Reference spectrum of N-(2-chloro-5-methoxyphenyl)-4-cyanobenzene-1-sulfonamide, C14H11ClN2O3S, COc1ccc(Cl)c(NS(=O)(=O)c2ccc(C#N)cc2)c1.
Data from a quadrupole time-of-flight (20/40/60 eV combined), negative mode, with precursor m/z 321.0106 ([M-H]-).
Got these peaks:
m/z | I(rel)
102.035 | 53
118.030 | 69
140.999 | 29
156.022 | 40
177.046 | 68
178.054 | 137
205.041 | 268
206.049 | 497
241.017 | 32
257.048 | 117
305.987 | 59
321.011 | 1000
CCS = 168.2
